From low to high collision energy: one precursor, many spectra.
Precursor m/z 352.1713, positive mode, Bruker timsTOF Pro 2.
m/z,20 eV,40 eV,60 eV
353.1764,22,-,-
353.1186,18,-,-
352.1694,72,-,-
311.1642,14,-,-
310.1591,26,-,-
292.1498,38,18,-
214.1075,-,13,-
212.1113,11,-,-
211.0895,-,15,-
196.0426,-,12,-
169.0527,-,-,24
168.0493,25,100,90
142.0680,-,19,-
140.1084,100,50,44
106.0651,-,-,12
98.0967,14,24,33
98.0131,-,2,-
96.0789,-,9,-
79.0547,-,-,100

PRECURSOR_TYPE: [M+H-NH3]+
What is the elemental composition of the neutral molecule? C19H26F2N2O3
Structure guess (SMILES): CC(C)(C)CC(=O)Nc1ccc(CC(=O)N2CCOCC(F)(F)C2)cc1
What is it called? N-{4-[2-(6,6-difluoro-1,4-oxazepan-4-yl)-2-oxoethyl]phenyl}-3,3-dimethylbutanamide
